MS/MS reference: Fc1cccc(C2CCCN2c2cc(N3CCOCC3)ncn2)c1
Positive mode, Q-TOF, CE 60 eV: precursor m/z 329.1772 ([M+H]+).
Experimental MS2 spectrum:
Abundant: m/z 109.045
Less abundant: m/z 127.055, 128.062, 129.070, 133.045, 134.053, 136.087, 137.071, 147.061, 149.080, 163.098, 193.109
Ion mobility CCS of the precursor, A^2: 179.4
